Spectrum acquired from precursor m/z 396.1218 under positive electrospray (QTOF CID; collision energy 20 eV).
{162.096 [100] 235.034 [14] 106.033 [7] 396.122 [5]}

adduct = [M+H]+
formula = C18H22FN3O2S2
smiles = c1(Cc2ccc(F)cc2)cnc(NC(=O)N2CCS(=O)C(C)(C)CC2)s1
name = N-{5-[(4-fluorophenyl)methyl]-1,3-thiazol-2-yl}-7,7-dimethyl-1-oxo-1lambda4,4-thiazepane-4-carboxamide
